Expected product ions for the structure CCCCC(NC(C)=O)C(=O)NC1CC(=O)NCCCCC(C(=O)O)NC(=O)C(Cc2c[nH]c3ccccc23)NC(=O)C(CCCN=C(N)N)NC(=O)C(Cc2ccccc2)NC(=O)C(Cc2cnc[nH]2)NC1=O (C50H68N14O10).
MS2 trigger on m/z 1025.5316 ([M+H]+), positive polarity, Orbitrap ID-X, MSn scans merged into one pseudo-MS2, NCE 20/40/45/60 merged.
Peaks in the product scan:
m/z	56.0494	70.0647	83.0601	84.0803	93.0444	110.0710	120.0804	159.0911
Intensity	28	27	39	22	17	100	24	21
ion	-	-	C4H7N2+	-	-	C5H8N3+	C8H10N+	C10H11N2+
